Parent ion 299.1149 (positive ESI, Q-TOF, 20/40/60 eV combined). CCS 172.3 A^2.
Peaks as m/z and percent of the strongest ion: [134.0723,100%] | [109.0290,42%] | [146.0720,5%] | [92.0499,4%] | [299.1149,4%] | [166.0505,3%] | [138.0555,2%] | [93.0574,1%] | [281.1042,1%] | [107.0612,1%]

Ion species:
[M+H]+
Q: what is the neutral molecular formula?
C15H14N4O3
Inferred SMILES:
Cc1occc1C(=O)NCC(=O)Nc1nc2ccccc2[nH]1
